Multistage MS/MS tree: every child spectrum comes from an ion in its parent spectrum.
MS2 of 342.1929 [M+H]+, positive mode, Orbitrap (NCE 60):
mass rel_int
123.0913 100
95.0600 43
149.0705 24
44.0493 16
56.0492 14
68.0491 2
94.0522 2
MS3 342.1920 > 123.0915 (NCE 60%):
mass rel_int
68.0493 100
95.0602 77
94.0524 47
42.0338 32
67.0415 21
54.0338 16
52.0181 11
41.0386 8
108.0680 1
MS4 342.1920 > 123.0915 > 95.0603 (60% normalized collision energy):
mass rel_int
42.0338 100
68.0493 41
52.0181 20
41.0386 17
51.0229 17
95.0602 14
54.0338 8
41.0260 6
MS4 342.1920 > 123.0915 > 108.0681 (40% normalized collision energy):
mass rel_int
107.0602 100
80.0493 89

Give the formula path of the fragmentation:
C18H24N5O2+ -(C11H13N3O2)-> C7H11N2+ -(C2H4)-> C5H7N2+
C18H24N5O2+ -(C11H13N3O2)-> C7H11N2+ -(CH3)-> C6H8N2+
FORMULA	C18H23N5O2
SMILES	CC(C(=O)Nc1ccc(C(N)=O)cc1)N1CCc2c(ncn2CC)C1
